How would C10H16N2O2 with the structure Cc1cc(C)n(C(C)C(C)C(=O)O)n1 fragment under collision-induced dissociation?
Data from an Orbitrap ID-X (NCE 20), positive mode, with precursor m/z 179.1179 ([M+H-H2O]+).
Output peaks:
strong (>30%): 83.049 [C5H7O+] 179.118 [C10H15N2O+]
medium (5-30%): 55.054 [C4H7+] 123.091 [C7H11N2+] 101.003 97.076 [C5H9N2+]
